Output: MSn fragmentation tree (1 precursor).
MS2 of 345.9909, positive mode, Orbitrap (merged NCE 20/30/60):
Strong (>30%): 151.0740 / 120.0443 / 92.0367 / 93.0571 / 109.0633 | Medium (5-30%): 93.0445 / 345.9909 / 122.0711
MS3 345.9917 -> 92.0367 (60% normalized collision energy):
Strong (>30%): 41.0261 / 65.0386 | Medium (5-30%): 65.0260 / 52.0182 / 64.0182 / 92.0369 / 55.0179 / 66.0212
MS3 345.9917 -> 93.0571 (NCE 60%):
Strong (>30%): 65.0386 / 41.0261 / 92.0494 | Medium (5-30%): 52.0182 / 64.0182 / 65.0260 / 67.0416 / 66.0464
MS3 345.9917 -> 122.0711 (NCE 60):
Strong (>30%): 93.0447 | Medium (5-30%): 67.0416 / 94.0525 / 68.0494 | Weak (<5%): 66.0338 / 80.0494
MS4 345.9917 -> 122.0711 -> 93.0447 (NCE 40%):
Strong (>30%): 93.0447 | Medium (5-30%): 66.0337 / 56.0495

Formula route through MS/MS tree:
C13H11Cl3N3O2+ -(C8H7Cl3NO2)-> C5H4N2+
C13H11Cl3N3O2+ -(C7H3Cl3O2)-> C6H8N3+ -(CH3N)-> C5H5N2+
Adduct: [M+H]+
Formula: C13H10Cl3N3O2
Smiles: O=C(COc1c(Cl)cc(Cl)cc1Cl)NN=Cc1ccc[nH]1
